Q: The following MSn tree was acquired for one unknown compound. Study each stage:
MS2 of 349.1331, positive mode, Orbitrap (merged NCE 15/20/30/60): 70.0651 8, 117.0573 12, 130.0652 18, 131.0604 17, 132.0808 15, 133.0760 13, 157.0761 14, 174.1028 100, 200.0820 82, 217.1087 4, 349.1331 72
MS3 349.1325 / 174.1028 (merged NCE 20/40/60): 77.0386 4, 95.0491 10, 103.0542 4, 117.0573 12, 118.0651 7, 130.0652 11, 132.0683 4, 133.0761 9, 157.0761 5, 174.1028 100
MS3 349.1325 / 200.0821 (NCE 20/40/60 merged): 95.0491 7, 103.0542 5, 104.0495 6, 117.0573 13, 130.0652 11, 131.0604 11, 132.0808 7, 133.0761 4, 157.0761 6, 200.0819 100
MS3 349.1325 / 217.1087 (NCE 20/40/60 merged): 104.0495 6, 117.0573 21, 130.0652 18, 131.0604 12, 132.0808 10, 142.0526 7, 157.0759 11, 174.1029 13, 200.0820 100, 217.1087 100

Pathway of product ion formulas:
C16H21N4O3S+, minus C6H9NO3S gives C10H12N3+
C16H21N4O3S+, minus C5H11NO2S gives C11H10N3O+
C16H21N4O3S+, minus C5H8O2S gives C11H13N4O+
PRECURSOR_TYPE:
[M+H]+
Which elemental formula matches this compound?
C16H20N4O3S
SMILES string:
Cc1cc(NC(=O)NC2(C)CCS(=O)(=O)C2)nn1-c1ccccc1
